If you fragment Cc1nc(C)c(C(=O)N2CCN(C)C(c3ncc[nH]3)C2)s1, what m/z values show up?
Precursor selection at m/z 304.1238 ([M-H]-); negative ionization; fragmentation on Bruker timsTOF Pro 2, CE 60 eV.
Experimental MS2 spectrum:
pk 70.9967 100 / pk 92.0245 13 [C4H2N3-] / pk 105.0339 17 / pk 106.0419 6 [C5H4N3-] / pk 107.0461 9 / pk 107.0505 40 / pk 122.0741 13
Ion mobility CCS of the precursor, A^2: 171.8
